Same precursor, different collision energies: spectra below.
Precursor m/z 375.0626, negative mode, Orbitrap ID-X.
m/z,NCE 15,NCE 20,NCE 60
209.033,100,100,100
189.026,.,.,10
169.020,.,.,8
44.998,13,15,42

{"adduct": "[M+HCOO]-", "fragments": "209.033 C10H4F3N2-, 189.026 C10H3F2N2-", "formula": "C14H13F3N2O2S", "smiles": "CC(CS(C)(=O)=O)n1ccc2c(C(F)(F)F)c(C#N)ccc21"}
